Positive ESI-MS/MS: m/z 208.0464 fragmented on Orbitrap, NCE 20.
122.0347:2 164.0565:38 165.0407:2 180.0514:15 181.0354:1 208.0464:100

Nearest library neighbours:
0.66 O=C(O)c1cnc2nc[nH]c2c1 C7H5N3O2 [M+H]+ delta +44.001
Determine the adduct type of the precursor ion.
[M+H]+
Candidate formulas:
C5H7F2N5S (+0.5 ppm), C7H5N5O3 (-0.6 ppm), C7H13NO2S2 (+1.7 ppm)
Give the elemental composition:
C7H5N5O3
Chemical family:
Organoheterocyclic compounds > Pteridines and derivatives
To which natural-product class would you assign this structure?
Alkaloids / Pseudoalkaloids / pteridine alkaloids
Can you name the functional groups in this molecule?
carboxylic acid, pyrimidine
Proposed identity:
pterin-6-carboxylic acid
Deduced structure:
Nc1nc(=O)c2nc(C(=O)O)cnc2[nH]1
Reported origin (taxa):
Capsicum annuum
